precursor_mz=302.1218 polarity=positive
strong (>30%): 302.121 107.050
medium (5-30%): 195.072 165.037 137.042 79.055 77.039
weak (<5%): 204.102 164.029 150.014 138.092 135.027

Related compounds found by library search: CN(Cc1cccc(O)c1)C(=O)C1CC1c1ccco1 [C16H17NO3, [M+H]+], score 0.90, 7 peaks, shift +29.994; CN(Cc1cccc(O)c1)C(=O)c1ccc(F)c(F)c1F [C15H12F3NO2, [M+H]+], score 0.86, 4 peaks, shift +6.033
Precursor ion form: [M+H]+
Assigned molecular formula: C17H19NO2S
Formula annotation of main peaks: 195.072 C10H13NOS+; 165.037 C9H9OS+; 164.029 C9H8OS+; 150.014 C8H6OS+; 137.042 C8H9S+; 107.050 C7H7O+; 79.055 C6H7+; 77.039 C6H5+
How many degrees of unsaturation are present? 9
What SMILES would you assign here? C(=O)(C1CC1c1ccc(C)s1)N(C)Cc1cccc(O)c1
Instrument: Bruker timsTOF Pro 2
Collision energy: 20/40/60 eV combined
